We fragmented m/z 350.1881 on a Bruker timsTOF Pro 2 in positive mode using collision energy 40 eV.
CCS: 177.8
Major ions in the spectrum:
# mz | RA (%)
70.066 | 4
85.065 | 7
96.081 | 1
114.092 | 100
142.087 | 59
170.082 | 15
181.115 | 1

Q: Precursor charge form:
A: [M+H]+
Q: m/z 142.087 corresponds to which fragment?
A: C7H12NO2+
Q: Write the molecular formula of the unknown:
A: C18H24FN3O3
Q: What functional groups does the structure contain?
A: amide, lactam, alcohol, aniline nitrogen, benzene ring, aryl fluoride
Q: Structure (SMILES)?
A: CN1CCCN(C(=O)CN2CCCCC(O)C2=O)c2cc(F)ccc21
